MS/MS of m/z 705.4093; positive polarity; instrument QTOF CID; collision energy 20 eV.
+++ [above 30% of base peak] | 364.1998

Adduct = [2M+Na]+
Neutral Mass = 341.2103
Formula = C20H27N3O2
Fragments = 364.1998 C20H27N3NaO2+
